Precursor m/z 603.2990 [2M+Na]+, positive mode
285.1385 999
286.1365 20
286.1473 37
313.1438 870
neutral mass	290.1543
formula	C15H19FN4O
smiles	Cc1cc(-c2nnn(CC3(O)CCCCC3)n2)ccc1F
instrument	Bruker timsTOF Pro 2
collision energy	40 eV
ccs	239.7
